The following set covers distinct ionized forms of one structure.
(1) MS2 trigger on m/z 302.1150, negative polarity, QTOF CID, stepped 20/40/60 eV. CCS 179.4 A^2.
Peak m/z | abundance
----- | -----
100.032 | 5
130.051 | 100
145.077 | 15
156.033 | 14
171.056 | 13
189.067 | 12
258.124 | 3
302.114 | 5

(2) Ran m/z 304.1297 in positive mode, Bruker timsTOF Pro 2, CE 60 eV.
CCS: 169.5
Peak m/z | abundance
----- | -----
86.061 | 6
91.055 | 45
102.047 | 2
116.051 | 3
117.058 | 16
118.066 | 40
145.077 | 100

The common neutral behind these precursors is 303.1223 from 302.1150 as [M-H]-; 303.1224 from 304.1297 as [M+H]+.
formula: C15H17N3O4
fragments: from the [M-H]- precursor, 171.056 C10H7N2O-; 156.033 C9H4N2O-; 145.077 C9H9N2-; 130.051 C5H8NO3-
smiles: n1c(CC(=O)N2CCOCC2C(=O)O)c2ccccc2n1C
